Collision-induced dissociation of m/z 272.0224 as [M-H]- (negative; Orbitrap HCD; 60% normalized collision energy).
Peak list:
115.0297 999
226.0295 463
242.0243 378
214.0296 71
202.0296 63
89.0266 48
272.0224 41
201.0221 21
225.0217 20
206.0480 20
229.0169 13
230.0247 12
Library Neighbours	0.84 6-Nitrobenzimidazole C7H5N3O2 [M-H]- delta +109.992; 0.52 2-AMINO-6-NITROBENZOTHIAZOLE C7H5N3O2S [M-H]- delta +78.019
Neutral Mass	273.0305
Formula	C13H8ClN3O2
Precursor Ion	C13H7ClN3O2-
Fragments	242.0243 C13H7ClN2O-, 226.0295 C13H7ClN2-, 115.0297 C7H3N2-
Neutral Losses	NO (nitric oxide) to 242.0243; NO2 (a nitro radical) to 226.0295
Smiles	O=[N+]([O-])c1ccc2nc(-c3ccc(Cl)cc3)[nH]c2c1
